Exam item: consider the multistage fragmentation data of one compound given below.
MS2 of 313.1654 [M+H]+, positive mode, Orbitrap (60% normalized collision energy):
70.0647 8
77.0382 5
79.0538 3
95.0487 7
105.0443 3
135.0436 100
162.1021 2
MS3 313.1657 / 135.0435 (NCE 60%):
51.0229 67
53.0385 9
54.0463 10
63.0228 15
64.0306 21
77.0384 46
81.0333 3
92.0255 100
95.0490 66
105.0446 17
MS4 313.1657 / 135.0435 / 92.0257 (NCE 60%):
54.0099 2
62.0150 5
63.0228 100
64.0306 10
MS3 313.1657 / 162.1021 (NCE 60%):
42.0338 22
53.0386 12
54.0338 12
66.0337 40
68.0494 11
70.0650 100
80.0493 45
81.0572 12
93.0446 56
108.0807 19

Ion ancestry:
C17H21N4O2+, minus C9H14N4 gives C8H7O2+, minus C2H3O gives C6H4O+
C17H21N4O2+, minus C8H9NO2 gives C9H12N3+
formula	C17H20N4O2
smiles	COc1ccccc1C(=O)NCc1nccc(N2CCCC2)n1
